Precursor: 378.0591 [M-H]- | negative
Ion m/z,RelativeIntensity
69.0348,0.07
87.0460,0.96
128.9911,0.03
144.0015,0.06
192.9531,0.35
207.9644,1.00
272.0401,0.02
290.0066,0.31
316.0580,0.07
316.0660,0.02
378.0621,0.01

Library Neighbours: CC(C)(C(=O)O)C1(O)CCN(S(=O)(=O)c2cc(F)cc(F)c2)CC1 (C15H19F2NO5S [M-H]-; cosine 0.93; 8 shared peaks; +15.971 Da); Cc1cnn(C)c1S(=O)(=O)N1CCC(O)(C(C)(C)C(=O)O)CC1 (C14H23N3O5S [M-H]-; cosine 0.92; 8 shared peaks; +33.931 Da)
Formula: C15H19ClFNO5S
Name: 2-[1-(3-chloro-5-fluorobenzenesulfonyl)-4-hydroxypiperidin-4-yl]-2-methylpropanoic acid
Smiles: Clc1cc(F)cc(S(=O)(=O)N2CCC(O)(C(C)(C)C(=O)O)CC2)c1
Instrument: Bruker timsTOF Pro 2
Collision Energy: 40 eV
Ccs: 184.2
